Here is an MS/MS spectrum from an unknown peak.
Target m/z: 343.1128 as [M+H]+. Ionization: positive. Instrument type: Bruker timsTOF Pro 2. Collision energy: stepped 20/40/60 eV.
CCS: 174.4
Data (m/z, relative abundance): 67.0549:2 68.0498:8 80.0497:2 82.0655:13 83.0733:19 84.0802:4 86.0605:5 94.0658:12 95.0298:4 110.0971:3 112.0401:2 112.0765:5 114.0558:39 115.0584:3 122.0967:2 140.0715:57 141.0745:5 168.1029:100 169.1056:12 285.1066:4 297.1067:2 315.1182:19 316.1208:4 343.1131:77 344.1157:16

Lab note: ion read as [M+H]+, so M = 343.1128 - 1.0073 = 342.1055 Da.
Taking C15H19FN2O4S from the 86 candidates at 10 ppm (+1.7 ppm error, RDBE 7).
Consistent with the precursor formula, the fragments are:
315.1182 C14H20FN2O3S+, loss of carbon monoxide (CO)
114.0558 C5H8NO2+, loss of C10H12FNO2S
112.0765 C6H10NO+, loss of C9H10FNO3S
86.0605 C4H8NO+, loss of C11H12FNO3S
83.0733 C5H9N+, loss of C10H11FNO4S
82.0655 C5H8N+, loss of C10H12FNO4S
68.0498 C4H6N+, loss of C11H14FNO4S
Substructure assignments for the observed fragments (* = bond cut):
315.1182 *OCCC(*)N1CCCC(NS(=O)(=O)c2cccc(F)c2)C1
83.0733 *C1CCCN(*)C1
82.0655 *C1CCCN(*)C1
Spectrum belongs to 3-fluoro-N-[1-(2-oxooxolan-3-yl)piperidin-3-yl]benzene-1-sulfonamide (C15H19FN2O4S); structure given as O=C1OCCC1N1CCCC(NS(=O)(=O)c2cccc(F)c2)C1.
